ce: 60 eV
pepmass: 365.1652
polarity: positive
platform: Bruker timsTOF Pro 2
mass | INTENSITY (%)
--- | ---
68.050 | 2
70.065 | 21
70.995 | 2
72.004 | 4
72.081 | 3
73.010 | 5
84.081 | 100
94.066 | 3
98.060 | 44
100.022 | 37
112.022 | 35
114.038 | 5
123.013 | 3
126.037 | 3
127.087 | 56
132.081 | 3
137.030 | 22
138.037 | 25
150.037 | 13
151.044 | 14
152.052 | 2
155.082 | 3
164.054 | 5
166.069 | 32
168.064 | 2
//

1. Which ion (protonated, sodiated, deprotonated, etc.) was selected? [M+H]+
2. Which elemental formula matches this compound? C17H24N4O3S
3. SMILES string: CCC1(C)NC(=O)N(CC(=O)N2CCCCC2c2nc(C)cs2)C1=O
